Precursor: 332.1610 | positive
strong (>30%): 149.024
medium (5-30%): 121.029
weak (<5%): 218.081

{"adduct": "[M+H]+", "neutral_mass": "331.1532", "formula": "C17H21N3O4", "smiles": "O=C(NC1CCNC1)C1CCCN1C(=O)c1ccc2c(c1)OCO2", "instrument": "Bruker timsTOF Pro 2", "collision_energy": "40 eV", "ccs": "182.1"}
